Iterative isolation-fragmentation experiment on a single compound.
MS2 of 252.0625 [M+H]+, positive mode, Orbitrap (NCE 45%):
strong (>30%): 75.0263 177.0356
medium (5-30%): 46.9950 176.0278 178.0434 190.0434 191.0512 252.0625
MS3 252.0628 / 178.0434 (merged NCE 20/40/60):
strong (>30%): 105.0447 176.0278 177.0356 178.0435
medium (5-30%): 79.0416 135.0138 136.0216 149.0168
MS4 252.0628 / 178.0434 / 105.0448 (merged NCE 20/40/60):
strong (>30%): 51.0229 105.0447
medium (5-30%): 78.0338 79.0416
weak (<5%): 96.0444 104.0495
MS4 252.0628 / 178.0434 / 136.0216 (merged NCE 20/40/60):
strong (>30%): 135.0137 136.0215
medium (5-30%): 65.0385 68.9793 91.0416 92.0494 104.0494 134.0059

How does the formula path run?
C11H14N3S2+, minus C3H6S gives C8H8N3S+, minus CH2N2 gives C7H6NS+
formula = C11H13N3S2
smiles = c1(-c2cccnc2)csc(NCCSC)n1
